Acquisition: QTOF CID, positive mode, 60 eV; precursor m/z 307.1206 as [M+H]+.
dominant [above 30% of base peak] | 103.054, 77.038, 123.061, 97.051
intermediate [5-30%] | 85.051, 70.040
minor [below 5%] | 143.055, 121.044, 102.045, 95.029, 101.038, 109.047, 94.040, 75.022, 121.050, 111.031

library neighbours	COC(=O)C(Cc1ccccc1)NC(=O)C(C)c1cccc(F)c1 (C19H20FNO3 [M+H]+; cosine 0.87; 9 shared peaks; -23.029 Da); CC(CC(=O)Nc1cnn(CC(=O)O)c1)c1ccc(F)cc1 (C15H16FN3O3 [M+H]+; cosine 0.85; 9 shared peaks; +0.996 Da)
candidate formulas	C14H15FN4O3 (+1.6 ppm), C8H16FN8O2P (+5.0 ppm), C22H14N2 (-7.8 ppm); 45 CHNOPSFCl formulas within 10 ppm
formula	C14H15FN4O3
precursor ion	C14H16FN4O3+
fragments	143.055 C4H7N4O2+, 123.061 C8H8F+, 103.054 C8H7+, 97.051 C3H5N4+, 85.051 C2H5N4+, 77.038 C6H5+, 70.040 C2H4N3+
smiles	c1cc(F)ccc1C(C)CC(=O)Nc1ncn(CC(=O)O)n1
